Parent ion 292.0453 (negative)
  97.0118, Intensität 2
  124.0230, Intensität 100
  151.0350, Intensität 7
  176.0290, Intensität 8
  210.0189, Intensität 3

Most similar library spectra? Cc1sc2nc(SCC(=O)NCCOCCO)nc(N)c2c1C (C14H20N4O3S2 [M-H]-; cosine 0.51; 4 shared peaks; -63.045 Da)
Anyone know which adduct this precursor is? [M-H]-
Formulas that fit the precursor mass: C10H11N7S2 (+2.9 ppm), C14H15NO2S2 (-6.3 ppm), C8H14F3NO5S (-6.5 ppm), C14H9F2NO4 (+8.9 ppm), C7H12F4N3O3P (-9.1 ppm); 50 CHNOPSFCl formulas within 10 ppm
Elemental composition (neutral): C10H11N7S2
Note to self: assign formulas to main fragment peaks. 176.0290 C8H6N3S-
Neutral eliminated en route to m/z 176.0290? C2H4N4S
What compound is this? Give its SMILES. Cc1sc2nc(SCc3nnn[nH]3)nc(N)c2c1C
Instrument: Bruker timsTOF Pro 2
Which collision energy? 60 eV
Collision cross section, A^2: 176.0
